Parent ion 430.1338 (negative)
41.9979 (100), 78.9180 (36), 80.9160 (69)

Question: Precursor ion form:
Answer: [M+Cl]-
Question: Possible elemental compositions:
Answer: C22H22FN3O3 (-0.3 ppm), C12H20F3N9O3 (+0.7 ppm), C13H25N5O9 (-2.1 ppm), C12H28F2N3O7P (+2.8 ppm); 49 CHNOPSFCl formulas within 5 ppm
Question: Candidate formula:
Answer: C22H22FN3O3
Question: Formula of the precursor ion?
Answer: C22H22ClFN3O3-
Question: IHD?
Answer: 13
Question: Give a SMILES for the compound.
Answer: Cc1ccc(CN2C(=O)NC3(CCCN(C(=O)c4cccc(F)c4)C3)C2=O)cc1
Question: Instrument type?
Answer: Orbitrap ID-X
Question: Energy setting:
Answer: NCE 60%
